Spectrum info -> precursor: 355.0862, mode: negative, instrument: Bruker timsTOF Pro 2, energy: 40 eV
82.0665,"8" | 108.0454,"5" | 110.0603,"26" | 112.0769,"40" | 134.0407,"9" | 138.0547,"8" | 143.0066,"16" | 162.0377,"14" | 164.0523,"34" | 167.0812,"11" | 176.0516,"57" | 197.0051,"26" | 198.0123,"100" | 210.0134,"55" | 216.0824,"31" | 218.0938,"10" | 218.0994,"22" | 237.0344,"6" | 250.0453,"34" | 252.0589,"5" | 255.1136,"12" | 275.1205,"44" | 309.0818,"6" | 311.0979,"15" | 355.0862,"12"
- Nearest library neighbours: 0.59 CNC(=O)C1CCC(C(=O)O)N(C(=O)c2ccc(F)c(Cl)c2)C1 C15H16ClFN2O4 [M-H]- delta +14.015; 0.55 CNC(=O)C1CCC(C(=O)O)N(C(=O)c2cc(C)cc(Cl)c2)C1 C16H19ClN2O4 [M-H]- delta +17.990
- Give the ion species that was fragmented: [M-H]-
- What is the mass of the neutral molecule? 356.0939
- Based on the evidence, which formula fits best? C16H18ClFN2O4
- Name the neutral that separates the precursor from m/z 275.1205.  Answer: CHClO2
- What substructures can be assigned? carboxylic acid, amide, benzene ring, piperidine, aryl fluoride, aryl chloride
- What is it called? (2S,5S)-1-(2-chloro-4-fluoro-5-methylbenzoyl)-5-(methylcarbamoyl)piperidine-2-carboxylic acid
- Identify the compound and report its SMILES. CNC(=O)C1CCC(C(=O)O)N(C(=O)c2cc(C)c(F)cc2Cl)C1
